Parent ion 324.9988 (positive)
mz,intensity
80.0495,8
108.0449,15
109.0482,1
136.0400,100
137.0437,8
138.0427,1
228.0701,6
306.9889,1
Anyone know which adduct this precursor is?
[M+H]+
Determine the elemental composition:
C13H10BrFN2O2
What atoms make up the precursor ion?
C13H11BrFN2O2+
Annotate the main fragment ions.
136.0400 C7H6NO2+; 108.0449 C6H6NO+; 80.0495 C5H6N+
Which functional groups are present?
amide; benzene ring; pyridine; aryl fluoride; aryl bromide
Identify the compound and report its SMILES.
Cc1ccc(C(=O)Nc2ccc(F)c(Br)c2)c(=O)[nH]1
So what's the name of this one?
N-(3-bromo-4-fluorophenyl)-6-methyl-2-oxo-1,2-dihydropyridine-3-carboxamide
Instrument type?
Bruker timsTOF Pro 2
Collision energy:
40 eV
Collision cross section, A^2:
163.9
